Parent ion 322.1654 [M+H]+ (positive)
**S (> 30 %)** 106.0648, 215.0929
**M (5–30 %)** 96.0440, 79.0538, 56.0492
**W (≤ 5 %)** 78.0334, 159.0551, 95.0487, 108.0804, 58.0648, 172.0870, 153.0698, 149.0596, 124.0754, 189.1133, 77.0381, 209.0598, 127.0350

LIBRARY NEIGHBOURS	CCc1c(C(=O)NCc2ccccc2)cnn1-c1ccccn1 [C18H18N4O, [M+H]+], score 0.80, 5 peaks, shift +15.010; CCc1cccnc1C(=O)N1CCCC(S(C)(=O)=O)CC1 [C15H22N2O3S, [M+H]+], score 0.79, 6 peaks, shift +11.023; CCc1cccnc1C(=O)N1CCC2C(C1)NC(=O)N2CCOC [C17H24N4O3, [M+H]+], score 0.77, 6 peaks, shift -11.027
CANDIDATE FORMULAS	C14H24FNO6 (-2.0 ppm), C18H19N5O (-2.6 ppm), C10H21ClFN9 (-3.5 ppm); 13 CHNOPSFCl formulas within 5 ppm
FORMULA	C18H19N5O
FRAGMENTS	215.0929 C11H11N4O+; 106.0648 C7H8N+; 79.0538 C6H7+
GROUPS	amide, benzene ring, pyridine
SMILES	CCc1cccnc1C(=O)Nc1cccc(-c2nnc(C)n2C)c1
INSTRUMENT	Orbitrap ID-X
COLLISION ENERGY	60% (normalized)
